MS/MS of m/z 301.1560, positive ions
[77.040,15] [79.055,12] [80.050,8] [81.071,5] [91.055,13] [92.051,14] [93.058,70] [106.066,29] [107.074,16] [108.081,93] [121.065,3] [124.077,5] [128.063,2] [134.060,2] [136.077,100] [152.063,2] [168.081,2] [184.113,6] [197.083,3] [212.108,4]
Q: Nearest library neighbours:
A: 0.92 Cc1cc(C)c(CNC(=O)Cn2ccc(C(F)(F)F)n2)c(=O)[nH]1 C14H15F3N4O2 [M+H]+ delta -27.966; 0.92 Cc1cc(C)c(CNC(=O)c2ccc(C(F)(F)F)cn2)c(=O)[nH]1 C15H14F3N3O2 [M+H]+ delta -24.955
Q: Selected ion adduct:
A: [M+H]+
Q: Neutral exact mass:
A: 300.1474
Q: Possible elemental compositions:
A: C11H26Cl2N4O (+1.2 ppm), C17H20N2O3 (+4.4 ppm), C12H26F2N2S2 (-6.1 ppm), C14H24N2O3S (-6.8 ppm), C11H21N6O2P (+7.9 ppm); 32 CHNOPSFCl formulas within 10 ppm
Q: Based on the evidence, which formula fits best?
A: C17H20N2O3
Q: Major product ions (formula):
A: 136.077 C8H10NO+, 108.081 C7H10N+, 107.074 C7H9N+, 106.066 C7H8N+, 93.058 C6H7N+, 92.051 C6H6N+, 91.055 C7H7+, 77.040 C6H5+
Q: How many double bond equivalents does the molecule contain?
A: 9
Q: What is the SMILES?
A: c1(C(OC)C(=O)NCc2c(C)cc(C)[nH]c2=O)ccccc1
Q: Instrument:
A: Bruker timsTOF Pro 2
Q: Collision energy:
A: 60 eV
